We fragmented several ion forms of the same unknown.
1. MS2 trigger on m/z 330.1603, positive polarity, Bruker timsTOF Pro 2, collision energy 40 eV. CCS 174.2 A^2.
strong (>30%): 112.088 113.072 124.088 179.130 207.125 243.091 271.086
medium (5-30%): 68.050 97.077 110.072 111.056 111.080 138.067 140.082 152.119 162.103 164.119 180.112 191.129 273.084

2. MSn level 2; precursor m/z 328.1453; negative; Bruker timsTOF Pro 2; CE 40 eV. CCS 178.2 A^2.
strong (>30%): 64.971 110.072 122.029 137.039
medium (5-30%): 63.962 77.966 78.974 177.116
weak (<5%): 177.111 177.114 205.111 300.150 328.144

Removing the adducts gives 329.1530 from 330.1603 as [M+H]+; 329.1526 from 328.1453 as [M-H]-.
formula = C13H23N5O3S
fragments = from the [M+H]+ precursor, 271.086 C10H15N4O3S+, 243.091 C9H15N4O2S+, 179.130 C9H15N4+, 124.088 C6H10N3+, 112.088 C5H10N3+
smiles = CCN(C)S(=O)(=O)NC1CCCN(c2cc(C)nn2C)C1=O
